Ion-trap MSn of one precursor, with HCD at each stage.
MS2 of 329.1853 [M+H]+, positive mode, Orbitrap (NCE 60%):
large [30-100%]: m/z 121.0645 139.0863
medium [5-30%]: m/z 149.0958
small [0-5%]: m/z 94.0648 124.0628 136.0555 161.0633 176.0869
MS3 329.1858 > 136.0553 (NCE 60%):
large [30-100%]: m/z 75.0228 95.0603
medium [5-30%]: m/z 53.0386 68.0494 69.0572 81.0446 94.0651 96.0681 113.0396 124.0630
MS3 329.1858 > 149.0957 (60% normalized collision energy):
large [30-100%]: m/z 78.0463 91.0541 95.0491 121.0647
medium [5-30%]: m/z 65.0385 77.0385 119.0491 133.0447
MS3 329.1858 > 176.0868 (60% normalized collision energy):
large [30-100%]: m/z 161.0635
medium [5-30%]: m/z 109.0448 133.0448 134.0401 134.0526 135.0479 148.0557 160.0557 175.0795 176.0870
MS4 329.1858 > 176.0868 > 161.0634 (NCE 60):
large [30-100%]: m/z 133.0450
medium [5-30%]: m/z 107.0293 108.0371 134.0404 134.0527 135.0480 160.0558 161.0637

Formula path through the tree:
C19H25N2O3+ -(C9H12N2O2)-> C10H13O+
formula	C19H24N2O3
smiles	CCC(CC(=O)Nc1c(C)ccn(C)c1=O)c1ccc(OC)cc1
